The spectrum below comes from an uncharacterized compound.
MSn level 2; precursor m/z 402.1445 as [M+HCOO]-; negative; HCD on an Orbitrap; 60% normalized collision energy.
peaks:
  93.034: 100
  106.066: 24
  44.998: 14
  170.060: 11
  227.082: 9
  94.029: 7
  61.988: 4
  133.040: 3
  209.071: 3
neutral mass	357.1477
precursor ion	C23H20N3O4-
formula	C22H19N3O2
rdbe	15
groups	amide; benzene ring; pyridine; indole
smiles	CN(Cc1cc2ccccc2[nH]1)C(=O)c1cnccc1Oc1ccccc1
